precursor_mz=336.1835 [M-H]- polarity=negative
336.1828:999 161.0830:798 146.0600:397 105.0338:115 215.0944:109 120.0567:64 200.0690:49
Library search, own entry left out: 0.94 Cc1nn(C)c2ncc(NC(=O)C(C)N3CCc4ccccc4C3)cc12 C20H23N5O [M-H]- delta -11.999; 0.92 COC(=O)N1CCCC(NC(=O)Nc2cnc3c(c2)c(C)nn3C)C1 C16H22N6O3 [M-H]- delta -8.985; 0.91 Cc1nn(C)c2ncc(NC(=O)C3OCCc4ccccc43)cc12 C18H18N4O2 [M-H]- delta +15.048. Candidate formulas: C19H23N5O (+1.5 ppm), C18H28ClN3O (-3.9 ppm), C14H29FN3O3P (-6.8 ppm); 23 CHNOPSFCl formulas within 10 ppm. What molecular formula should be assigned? C19H23N5O. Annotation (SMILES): Cc1nn(C)c2ncc(NC(=O)C(C)N(C)Cc3ccccc3)cc12. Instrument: Bruker timsTOF Pro 2. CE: stepped 20/40/60 eV. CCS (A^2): 192.6.
